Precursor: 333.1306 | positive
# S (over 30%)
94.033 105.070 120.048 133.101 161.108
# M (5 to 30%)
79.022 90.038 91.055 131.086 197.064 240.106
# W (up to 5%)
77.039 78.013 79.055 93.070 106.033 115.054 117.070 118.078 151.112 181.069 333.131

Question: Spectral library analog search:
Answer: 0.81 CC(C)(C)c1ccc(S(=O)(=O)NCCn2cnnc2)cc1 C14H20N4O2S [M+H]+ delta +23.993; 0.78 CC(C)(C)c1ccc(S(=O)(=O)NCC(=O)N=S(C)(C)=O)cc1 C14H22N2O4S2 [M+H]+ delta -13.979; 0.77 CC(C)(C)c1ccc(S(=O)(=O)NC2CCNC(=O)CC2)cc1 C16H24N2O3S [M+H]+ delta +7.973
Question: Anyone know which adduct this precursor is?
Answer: [M+H]+
Question: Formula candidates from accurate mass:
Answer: C22H20OS (-0.5 ppm), C14H24N2O3S2 (+1.5 ppm), C11H20ClF3N4O2 (+1.9 ppm); 69 CHNOPSFCl formulas within 10 ppm
Question: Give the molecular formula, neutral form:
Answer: C14H24N2O3S2
Question: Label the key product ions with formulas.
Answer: 133.101 C10H13+, 120.048 C4H10NOS+, 94.033 C2H8NOS+
Question: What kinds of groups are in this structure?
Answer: sulfonamide; benzene ring
Question: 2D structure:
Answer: CC(C)(C)c1ccc(S(=O)(=O)NCCN=S(C)(C)=O)cc1
Question: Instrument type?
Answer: Bruker timsTOF Pro 2
Question: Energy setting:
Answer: 40 eV
Question: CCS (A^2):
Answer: 183.2
